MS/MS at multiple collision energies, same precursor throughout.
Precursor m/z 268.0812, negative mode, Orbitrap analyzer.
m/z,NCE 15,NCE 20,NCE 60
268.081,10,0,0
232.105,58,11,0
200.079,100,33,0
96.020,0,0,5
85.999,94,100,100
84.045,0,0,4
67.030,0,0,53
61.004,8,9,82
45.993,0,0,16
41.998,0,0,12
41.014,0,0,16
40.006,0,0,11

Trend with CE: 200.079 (C6H10N5O3-) dominant early, 85.999 (CN3O2-) dominant late.
adduct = [M+Cl]-
formula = C7H15N5O4
smiles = N(C(N)=NCCCC(N)C(=O)OC)[N+](=O)[O-]
